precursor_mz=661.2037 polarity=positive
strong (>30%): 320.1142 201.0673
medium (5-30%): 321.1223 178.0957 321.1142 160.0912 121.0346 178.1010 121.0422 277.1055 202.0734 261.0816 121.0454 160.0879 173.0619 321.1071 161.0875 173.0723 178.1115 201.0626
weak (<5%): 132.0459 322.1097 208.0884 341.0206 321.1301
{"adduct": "[2M+Na]+", "formula": "C17H13N5O2", "precursor_ion": "C34H26N10NaO4+", "fragments": "173.0723 C10H9N2O+", "rdbe": "14", "groups": "pyridine", "smiles": "Cc1noc2nc(C3CC3)cc(-c3nc(-c4ccccn4)no3)c12", "instrument": "Bruker timsTOF Pro 2", "collision_energy": "60 eV", "ccs": "241.8"}
